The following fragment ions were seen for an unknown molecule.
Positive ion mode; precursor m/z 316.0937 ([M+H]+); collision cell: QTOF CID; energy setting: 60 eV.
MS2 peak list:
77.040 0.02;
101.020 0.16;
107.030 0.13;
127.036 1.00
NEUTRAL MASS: 315.0853
FORMULA: C13H15F2N3O2S
SMILES: CC(C)n1cnc(S(=O)(=O)NCc2cc(F)ccc2F)c1
